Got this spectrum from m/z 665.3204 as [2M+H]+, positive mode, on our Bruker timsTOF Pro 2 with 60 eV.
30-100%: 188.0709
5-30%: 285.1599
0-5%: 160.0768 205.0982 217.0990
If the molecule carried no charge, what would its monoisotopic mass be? 332.1558
What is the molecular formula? C18H24N2O2S
Annotate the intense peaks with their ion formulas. 285.1599 C17H21N2O2+, 205.0982 C11H13N2O2+, 188.0709 C11H10NO2+
Functional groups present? amide; lactam; thioether; benzene ring
Deduced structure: CSC1CCCCN(C(=O)c2cccc(N3CCCC3=O)c2)C1
